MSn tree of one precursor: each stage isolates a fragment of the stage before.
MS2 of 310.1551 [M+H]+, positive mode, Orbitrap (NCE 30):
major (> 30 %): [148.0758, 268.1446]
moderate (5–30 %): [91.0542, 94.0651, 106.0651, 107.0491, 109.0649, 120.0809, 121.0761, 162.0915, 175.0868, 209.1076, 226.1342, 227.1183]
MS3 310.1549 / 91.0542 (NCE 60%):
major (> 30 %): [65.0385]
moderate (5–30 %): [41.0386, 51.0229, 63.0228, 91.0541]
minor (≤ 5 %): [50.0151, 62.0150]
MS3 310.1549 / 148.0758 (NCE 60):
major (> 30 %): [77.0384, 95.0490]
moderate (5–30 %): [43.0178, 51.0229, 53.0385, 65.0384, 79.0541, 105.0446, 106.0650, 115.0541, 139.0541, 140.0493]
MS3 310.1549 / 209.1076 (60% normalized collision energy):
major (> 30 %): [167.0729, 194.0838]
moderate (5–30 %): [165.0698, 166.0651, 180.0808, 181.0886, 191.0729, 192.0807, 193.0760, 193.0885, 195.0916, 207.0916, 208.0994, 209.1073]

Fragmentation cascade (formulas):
C18H20N3O2+, minus C11H13N3O2 gives C7H7+
C18H20N3O2+, minus C9H10N2O gives C9H10NO+
C18H20N3O2+, minus C4H7NO2 gives C14H13N2+
Formula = C18H19N3O2
Smiles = CC(=O)N(C(C)=O)c1ccc(N=Nc2ccccc2C)cc1C
Name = Diacetazotol
